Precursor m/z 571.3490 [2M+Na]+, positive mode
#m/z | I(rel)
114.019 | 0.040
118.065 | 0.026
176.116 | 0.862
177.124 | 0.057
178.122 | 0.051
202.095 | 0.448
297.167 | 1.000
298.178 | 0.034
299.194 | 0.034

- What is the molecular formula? C15H22N4O
- Which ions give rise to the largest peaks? 297.167 C15H22N4NaO+, 202.095 C9H13N3NaO+, 176.116 C8H15N3Na+, 114.019 C5H3N2Na+
- Give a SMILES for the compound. CCC(C)n1nc(NC(=O)c2[nH]c(C)cc2C)cc1C
- Instrument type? Bruker timsTOF Pro 2
- Energy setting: 60 eV
- Collision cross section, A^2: 242.5
